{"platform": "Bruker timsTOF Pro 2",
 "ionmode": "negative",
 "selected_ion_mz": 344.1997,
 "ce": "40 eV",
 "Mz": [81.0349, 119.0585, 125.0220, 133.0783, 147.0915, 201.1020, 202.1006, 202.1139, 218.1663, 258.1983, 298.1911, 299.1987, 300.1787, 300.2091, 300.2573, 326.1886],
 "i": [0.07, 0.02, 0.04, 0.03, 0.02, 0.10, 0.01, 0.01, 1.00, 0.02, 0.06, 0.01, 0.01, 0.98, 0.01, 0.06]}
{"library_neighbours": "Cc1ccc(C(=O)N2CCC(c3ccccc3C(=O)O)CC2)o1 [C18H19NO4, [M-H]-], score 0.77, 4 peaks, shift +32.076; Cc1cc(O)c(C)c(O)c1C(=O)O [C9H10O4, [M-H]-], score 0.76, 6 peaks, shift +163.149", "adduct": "[M-H]-", "candidate_formulas": "C17H24FN7 (-2.2 ppm), C12H27N9OS (+3.0 ppm), C19H27N3O3 (+5.0 ppm), C16H29ClFN5 (-7.5 ppm), C11H26F3N7O2 (-8.8 ppm); 27 CHNOPSFCl formulas within 10 ppm", "formula": "C19H27N3O3", "fragments": "326.1886 C19H24N3O2-, 300.2091 C18H26N3O-, 298.1911 C18H24N3O-, 218.1663 C13H20N3-, 201.1020 C12H13N2O-, 81.0349 C5H5O-", "smiles": "CC(C)N1CCN(c2cccc(NC(=O)CC3(C(=O)O)CC3)c2)CC1", "name": "1-[({3-[4-(propan-2-yl)piperazin-1-yl]phenyl}carbamoyl)methyl]cyclopropane-1-carboxylic acid"}
